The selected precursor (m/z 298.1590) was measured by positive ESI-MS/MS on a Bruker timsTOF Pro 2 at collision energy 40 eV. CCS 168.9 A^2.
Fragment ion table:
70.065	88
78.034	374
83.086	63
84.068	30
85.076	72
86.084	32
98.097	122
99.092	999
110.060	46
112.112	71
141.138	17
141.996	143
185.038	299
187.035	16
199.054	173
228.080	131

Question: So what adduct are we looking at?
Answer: [M+H]+
Question: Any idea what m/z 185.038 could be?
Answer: C7H9N2O2S+
Question: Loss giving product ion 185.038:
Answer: C7H15N
Question: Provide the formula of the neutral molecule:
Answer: C14H23N3O2S
Question: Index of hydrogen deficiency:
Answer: 5
Question: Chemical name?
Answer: 2-tert-butyl-1-methyl-4-(pyridine-3-sulfonyl)piperazine
Question: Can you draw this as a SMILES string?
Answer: CN1CCN(S(=O)(=O)c2cccnc2)CC1C(C)(C)C
